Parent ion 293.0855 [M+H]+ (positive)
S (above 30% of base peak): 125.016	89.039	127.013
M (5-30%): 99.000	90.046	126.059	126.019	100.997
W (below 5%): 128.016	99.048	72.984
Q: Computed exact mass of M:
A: 292.0779
Q: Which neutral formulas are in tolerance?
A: C10H11F3N4O3 (-0.3 ppm), C15H14ClFN2O (+1.2 ppm), C15H17ClN2S (-6.4 ppm), C10H17ClN4O2S (+7.4 ppm); 46 CHNOPSFCl formulas within 10 ppm
Q: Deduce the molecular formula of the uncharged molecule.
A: C15H14ClFN2O
Q: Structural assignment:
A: c1(CNc2ccc(F)c(NC(C)=O)c2)ccccc1Cl
Q: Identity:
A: N-(5-{[(2-chlorophenyl)methyl]amino}-2-fluorophenyl)acetamide
Q: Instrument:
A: Bruker timsTOF Pro 2
Q: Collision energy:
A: 60 eV
Q: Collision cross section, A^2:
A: 164.4
